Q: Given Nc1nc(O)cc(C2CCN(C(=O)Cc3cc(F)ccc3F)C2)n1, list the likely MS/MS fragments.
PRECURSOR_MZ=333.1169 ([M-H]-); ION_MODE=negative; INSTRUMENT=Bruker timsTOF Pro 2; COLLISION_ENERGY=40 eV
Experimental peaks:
127.0360 -> I=13
137.0708 -> I=29
179.0935 -> I=100
CCS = 191.0
